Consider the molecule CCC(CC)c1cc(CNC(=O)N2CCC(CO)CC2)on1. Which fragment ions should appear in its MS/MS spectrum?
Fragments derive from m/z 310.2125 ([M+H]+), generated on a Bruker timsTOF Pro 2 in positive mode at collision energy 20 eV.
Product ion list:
strong (>30%): 142.087
medium (5-30%): 116.107 125.035 240.135 310.213
weak (<5%): 98.097 99.081 169.134
